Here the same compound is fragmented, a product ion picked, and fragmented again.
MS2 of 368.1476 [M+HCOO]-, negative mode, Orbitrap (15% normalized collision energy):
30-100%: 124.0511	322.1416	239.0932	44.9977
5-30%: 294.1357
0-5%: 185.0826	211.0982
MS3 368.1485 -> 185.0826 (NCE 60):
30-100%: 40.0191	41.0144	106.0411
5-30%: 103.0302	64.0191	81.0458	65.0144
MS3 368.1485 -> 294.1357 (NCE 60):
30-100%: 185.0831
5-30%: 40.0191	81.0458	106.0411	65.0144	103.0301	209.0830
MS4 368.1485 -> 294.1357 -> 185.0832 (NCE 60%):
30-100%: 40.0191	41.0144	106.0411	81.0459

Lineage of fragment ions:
C17H18N7O3- -(C7H9N3O3)-> C10H9N4-
Formula: C16H17N7O
Smiles: Cc1cc(N2CC(O)(c3cnnn3C)C2)nc(-c2ccccn2)n1
